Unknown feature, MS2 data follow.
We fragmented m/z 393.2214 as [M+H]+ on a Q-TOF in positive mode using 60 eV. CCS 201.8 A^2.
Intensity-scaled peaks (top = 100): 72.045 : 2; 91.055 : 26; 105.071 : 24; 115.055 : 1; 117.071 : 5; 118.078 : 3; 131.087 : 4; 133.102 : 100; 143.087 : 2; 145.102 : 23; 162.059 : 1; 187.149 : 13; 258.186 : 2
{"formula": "C21H32N2O3S", "smiles": "CC(C)c1ccc(C2(C(=O)NCCN3CCS(=O)(=O)CC3)CCCC2)cc1"}
